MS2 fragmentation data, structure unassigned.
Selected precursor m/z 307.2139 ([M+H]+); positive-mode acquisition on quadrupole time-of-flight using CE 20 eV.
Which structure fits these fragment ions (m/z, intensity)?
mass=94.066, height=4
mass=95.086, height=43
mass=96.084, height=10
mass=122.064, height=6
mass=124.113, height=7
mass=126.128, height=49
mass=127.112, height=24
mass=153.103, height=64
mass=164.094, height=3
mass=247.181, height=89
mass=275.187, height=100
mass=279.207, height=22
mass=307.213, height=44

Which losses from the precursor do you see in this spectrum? CH4O (methanol) to 275.187
Formula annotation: C16H26N4O2
Substructure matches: amide, methoxy
Enter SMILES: COC1(C)CC(N(C)C(=O)C2CCc3[nH]nnc3C2)C1(C)C
